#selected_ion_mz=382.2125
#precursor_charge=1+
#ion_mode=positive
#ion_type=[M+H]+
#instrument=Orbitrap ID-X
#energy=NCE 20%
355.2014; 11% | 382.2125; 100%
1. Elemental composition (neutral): C22H27N3O3
2. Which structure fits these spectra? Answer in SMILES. c1(-c2ccc(C3CCC(CC(=O)OC)CC3)cc2)nc(C(N)=O)c(C)nc1C
